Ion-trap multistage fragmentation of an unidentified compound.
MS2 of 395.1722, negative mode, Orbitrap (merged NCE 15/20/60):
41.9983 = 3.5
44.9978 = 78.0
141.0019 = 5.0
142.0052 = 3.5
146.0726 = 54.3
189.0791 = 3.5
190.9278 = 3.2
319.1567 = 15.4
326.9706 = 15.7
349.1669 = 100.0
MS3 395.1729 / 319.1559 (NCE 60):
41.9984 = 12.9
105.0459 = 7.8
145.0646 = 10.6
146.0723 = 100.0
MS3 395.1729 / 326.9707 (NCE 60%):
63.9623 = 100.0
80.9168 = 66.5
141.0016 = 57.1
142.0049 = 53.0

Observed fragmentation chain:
C21H23N4O4-, minus C2H4O3 gives C19H19N4O-
adduct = [M+HCOO]-
formula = C20H22N4O2
smiles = Cc1cc(C(=O)N2CCC(CO)(c3ccccc3)C2)c2c(C)[nH]nc2n1
